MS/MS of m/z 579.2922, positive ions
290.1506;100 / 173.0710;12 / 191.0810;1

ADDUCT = [2M+H]+
FORMULA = C15H19N3O3
FRAGMENTS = 290.1506 C15H20N3O3+, 173.0710 C10H9N2O+
SMILES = Cc1nc2cc(C(=O)OCCC(=O)N(C)C)ccc2n1C
INSTRUMENT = Bruker timsTOF Pro 2
COLLISION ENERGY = 20 eV
CCS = 219.1
